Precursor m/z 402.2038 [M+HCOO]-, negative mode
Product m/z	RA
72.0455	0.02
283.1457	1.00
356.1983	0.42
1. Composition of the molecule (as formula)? C20H27N3O3
2. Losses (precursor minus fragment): CH2O2 (formic acid from the adduct) to 356.1983
3. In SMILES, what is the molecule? CNC(=O)CC1(O)CCCN(C(=O)CCc2cn(C)c3ccccc23)C1
4. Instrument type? Bruker timsTOF Pro 2
5. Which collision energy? 20 eV
6. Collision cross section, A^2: 195.9
